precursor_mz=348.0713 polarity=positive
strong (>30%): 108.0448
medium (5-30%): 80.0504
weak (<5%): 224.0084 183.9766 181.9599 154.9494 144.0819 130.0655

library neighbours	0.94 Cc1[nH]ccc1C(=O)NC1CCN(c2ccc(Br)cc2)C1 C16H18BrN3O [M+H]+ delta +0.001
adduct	[M+H]+
formula	C16H18BrN3O
precursor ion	C16H19BrN3O+
smiles	Cc1[nH]ccc1C(=O)NC1CCN(c2ccccc2Br)C1
name	N-[1-(2-bromophenyl)pyrrolidin-3-yl]-2-methyl-1H-pyrrole-3-carboxamide
instrument	Bruker timsTOF Pro 2
collision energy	60 eV
ccs	169.8
